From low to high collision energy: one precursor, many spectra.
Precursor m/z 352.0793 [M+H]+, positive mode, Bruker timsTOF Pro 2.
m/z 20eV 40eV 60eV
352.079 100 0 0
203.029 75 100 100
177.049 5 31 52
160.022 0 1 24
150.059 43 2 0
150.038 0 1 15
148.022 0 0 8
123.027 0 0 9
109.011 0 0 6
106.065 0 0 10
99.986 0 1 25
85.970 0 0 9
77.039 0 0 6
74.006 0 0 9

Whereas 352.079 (C15H18N3O3S2+) is the most intense fragment under gentle conditions, 203.029 (C10H7N2OS+) prevails under harsh ones.
{"formula": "C15H17N3O3S2", "name": "3-[(1-methanesulfonylcyclopropyl)methyl]-1-(3-phenyl-1,2-thiazol-5-yl)urea", "smiles": "CS(=O)(=O)C1(CNC(=O)Nc2cc(-c3ccccc3)ns2)CC1"}
